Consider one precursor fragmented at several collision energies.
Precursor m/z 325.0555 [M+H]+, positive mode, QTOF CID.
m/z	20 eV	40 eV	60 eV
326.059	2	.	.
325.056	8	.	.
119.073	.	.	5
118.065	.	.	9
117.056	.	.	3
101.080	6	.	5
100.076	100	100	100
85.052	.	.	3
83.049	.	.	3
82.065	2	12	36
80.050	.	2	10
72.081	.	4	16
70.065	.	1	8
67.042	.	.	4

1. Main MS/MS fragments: 100.076 C5H10NO+, 82.065 C5H8N+, 80.050 C5H6N+, 72.081 C4H10N+
2. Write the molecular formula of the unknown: C14H17BrN2O2
3. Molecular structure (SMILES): CC1OCCNC1C(=O)N1CCc2cc(Br)ccc21
